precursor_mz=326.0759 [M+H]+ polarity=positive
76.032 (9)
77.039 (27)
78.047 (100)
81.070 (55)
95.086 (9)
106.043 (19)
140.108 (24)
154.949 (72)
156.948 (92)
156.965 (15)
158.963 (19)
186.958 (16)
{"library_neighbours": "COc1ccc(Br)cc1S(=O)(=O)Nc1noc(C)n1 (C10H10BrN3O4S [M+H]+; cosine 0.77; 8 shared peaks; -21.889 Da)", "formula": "C15H20BrNO2", "smiles": "O=C(COc1ccccc1Br)NCC1CCCCC1", "instrument": "Bruker timsTOF Pro 2", "collision_energy": "60 eV", "ccs": "171.1"}
